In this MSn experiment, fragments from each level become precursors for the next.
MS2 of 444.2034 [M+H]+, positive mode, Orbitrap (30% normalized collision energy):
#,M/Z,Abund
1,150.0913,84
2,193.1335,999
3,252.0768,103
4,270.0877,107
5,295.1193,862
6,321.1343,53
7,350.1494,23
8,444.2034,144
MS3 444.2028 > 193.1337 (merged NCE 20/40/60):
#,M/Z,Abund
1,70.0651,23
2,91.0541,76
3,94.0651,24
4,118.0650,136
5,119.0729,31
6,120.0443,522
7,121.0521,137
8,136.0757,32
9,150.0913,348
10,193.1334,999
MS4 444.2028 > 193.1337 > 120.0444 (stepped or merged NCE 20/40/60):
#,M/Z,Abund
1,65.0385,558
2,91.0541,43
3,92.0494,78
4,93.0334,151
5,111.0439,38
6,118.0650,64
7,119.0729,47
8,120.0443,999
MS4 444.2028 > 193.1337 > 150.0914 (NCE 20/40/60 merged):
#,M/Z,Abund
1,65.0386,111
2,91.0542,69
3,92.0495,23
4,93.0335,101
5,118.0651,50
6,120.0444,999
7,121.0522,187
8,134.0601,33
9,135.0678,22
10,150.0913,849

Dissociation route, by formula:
C25H26N5O3+ -(C14H9N3O2)-> C11H17N2O+ -(C4H11N)-> C7H6NO+
C25H26N5O3+ -(C14H9N3O2)-> C11H17N2O+ -(C2H5N)-> C9H12NO+
FORMULA: C25H25N5O3
SMILES: COc1ccccc1N1CCN(C(=O)c2c[nH]c3c(c(C)nn3-c3ccccc3)c2=O)CC1
